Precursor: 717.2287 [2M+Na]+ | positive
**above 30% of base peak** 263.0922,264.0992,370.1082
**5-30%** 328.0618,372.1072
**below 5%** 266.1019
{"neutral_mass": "347.1191", "formula": "C18H21NO4S", "precursor_ion": "C36H42N2NaO8S2+", "fragments": "370.1082 C18H21NNaO4S+, 328.0618 C15H15NNaO4S+, 264.0992 C15H15NNaO2+", "smiles": "COc1ccc(C(=O)Nc2cccc(CS(=O)(=O)C(C)C)c2)cc1", "instrument": "Bruker timsTOF Pro 2", "collision_energy": "60 eV", "ccs": "262.0"}
